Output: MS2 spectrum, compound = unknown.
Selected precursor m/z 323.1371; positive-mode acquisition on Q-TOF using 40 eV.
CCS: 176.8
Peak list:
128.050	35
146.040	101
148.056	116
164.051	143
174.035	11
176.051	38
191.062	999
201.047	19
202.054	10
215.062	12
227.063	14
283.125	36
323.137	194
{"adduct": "[M+H]+", "formula": "C17H17F3N2O", "smiles": "O=C(NC1(C(F)F)CCCCC1)c1cnc2c(F)cccc2c1"}
